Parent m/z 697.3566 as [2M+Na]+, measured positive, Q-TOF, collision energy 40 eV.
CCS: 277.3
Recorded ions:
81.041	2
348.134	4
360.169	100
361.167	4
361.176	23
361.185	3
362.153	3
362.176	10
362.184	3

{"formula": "C17H27N3O2S", "smiles": "CCC1CN(C(=O)c2csc(C(C)C)n2)CC1N1CCOCC1"}
